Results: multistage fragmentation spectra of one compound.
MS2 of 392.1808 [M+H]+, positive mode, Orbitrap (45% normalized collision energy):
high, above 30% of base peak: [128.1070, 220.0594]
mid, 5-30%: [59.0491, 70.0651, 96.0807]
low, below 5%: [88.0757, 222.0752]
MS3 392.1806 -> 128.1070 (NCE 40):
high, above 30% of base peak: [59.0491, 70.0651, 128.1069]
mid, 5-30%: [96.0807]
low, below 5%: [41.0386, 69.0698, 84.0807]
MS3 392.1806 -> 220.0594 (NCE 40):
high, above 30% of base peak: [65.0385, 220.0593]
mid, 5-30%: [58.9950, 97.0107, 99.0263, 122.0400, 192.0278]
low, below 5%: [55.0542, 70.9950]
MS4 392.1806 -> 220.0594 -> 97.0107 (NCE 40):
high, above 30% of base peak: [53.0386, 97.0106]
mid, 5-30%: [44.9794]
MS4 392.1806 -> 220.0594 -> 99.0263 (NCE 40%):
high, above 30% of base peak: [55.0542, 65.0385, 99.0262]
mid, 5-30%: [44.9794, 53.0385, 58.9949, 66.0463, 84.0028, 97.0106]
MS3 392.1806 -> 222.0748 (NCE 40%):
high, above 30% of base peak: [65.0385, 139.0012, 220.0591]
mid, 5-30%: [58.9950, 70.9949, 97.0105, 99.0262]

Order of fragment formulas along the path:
C20H27FN3O2S+ -(C13H13FN2OS)-> C7H14NO+
C20H27FN3O2S+ -(C8H16N2O2)-> C12H11FNS+
C20H27FN3O2S+ -(C8H14N2O2)-> C12H13FNS+
Proposed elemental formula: C20H26FN3O2S. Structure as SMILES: C(CN1CCC(NC(=O)C(C)(C)c2csc(-c3ccccc3F)n2)C1)OC.
